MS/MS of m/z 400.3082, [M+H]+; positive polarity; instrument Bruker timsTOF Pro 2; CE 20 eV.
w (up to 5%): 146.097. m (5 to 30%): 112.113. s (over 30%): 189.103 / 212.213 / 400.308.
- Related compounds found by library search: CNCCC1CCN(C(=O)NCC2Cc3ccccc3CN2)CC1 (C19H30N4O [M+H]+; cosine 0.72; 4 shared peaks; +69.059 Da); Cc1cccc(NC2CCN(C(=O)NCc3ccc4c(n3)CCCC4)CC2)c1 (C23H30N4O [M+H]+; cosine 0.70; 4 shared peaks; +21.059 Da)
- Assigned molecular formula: C23H37N5O
- m/z 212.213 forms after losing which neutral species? C11H12N2O
- Structure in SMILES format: CN1CCN(CC2(C)CCN(C(=O)NCc3ccc4c(n3)CCCC4)CC2)CC1
